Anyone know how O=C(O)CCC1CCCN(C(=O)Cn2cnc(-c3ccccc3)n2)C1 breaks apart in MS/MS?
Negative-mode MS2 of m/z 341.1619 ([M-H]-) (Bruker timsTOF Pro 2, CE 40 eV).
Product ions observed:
mass=116.050;height=4 mass=144.056;height=11(C8H6N3-) mass=156.103;height=100(C8H14NO2-) mass=157.053;height=2 mass=158.072;height=6(C9H8N3-) mass=184.052;height=39(C10H6N3O-) mass=194.129;height=3
Collision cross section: 196.6
